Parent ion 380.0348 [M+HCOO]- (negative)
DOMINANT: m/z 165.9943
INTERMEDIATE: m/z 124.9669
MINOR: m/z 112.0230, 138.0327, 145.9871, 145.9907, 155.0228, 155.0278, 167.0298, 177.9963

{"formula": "C12H12F3N3OS2", "fragments": "165.9943 C5H3F3NS-", "smiles": "O=C(NCCc1nc(C(F)(F)F)cs1)NCc1cccs1", "instrument": "Bruker timsTOF Pro 2", "collision_energy": "40 eV", "ccs": "181.5"}
